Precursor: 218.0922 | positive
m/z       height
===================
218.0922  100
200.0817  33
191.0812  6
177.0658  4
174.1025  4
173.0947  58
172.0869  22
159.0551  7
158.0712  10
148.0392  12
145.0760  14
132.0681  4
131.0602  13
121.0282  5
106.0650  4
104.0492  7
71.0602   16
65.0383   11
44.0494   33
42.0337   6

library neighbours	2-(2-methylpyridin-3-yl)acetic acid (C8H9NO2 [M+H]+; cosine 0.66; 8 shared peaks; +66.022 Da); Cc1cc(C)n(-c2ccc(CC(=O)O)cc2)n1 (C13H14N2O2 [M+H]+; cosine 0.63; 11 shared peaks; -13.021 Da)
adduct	[M+H]+
candidate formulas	C11H11N3O2 (-0.9 ppm), C8H15ClF3N (+1.9 ppm), C6H12ClN7 (+3.0 ppm)
formula	C11H11N3O2
precursor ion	C11H12N3O2+
rdbe	8
smiles	Cn1cc(Nc2cccc(C(=O)O)c2)cn1
instrument	Orbitrap ID-X
collision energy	NCE 20/30/60 merged
